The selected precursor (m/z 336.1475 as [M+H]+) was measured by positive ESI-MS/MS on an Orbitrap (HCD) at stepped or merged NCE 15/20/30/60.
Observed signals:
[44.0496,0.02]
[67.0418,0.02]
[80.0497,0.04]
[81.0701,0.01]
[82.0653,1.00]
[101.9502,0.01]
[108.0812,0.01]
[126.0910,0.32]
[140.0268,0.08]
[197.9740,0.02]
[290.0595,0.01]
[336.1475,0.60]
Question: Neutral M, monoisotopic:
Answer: 335.1401
Question: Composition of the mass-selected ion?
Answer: C17H23ClN3O2+
Question: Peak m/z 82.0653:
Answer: C5H8N+
Question: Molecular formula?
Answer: C17H22ClN3O2
Question: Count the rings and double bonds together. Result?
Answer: 8
Question: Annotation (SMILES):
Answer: C1(CCC(=O)NC2CCN(c3cccc(Cl)c3)C2=O)CCNC1
